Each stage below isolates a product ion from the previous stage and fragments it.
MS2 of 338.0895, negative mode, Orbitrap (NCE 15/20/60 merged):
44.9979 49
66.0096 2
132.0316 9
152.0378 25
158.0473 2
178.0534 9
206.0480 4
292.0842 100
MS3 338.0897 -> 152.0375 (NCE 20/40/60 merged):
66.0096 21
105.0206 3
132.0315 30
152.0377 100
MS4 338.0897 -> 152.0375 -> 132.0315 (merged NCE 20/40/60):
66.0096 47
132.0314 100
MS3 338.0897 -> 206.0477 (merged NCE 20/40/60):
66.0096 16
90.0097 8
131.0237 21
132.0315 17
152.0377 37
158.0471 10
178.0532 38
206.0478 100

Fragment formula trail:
C13H13FN5O5- -(C8H10O5)-> C5H3FN5- -(FH)-> C5H2N5-
C13H13FN5O5- -(C2H9FO5)-> C11H4N5-
Question: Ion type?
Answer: [M+HCOO]-
Question: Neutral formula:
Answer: C12H12FN5O3
Question: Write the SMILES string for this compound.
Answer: C#CC1(CO)OC(n2cnc3c(N)nc(F)nc32)CC1O
Question: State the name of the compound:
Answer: Islatravir
